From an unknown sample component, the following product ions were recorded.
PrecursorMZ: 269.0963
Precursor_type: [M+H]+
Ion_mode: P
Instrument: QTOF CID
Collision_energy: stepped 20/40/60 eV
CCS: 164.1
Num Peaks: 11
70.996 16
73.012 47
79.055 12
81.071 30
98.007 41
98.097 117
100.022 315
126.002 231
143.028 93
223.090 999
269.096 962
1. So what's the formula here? C12H16N2O3S
2. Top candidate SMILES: Cc1ncsc1C(=O)NC1(C(=O)O)CCCCC1
